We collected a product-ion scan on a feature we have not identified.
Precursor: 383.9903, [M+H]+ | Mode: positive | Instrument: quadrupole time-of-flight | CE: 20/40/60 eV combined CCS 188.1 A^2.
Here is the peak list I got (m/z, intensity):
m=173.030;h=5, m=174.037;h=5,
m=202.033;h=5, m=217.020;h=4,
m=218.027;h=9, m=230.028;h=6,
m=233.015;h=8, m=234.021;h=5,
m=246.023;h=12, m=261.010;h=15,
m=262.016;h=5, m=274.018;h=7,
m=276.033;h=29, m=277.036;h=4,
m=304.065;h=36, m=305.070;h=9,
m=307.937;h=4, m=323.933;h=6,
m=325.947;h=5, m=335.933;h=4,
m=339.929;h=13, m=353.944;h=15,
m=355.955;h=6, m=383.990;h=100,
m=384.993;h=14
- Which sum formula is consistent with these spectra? C15H14BrNO4S
- Enter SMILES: CCOc1cc(C=Cc2ncc(C(=O)O)s2)cc(Br)c1OC
